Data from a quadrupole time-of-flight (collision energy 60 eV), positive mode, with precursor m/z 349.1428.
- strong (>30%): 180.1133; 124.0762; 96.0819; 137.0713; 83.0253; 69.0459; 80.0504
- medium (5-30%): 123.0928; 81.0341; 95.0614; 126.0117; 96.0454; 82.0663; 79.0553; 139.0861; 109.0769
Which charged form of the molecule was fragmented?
[M+H]+
Theoretical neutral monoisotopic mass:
348.1353
Formula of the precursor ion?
C17H22ClN4O2+
Exercise: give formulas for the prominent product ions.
180.1133 C9H14N3O+, 137.0713 C7H9N2O+, 124.0762 C7H10NO+, 96.0819 C6H10N+, 83.0253 C3H3N2O+
Annotate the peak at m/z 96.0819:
C6H10N+
The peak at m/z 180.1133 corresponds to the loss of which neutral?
C8H8ClNO
Proposed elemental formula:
C17H21ClN4O2
Sum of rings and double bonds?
9
Which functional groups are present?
amide; tertiary amine; benzene ring; piperidine; aryl chloride
Canonical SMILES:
Cc1noc(C2CCCN(CCC(=O)Nc3ccc(Cl)cc3)C2)n1
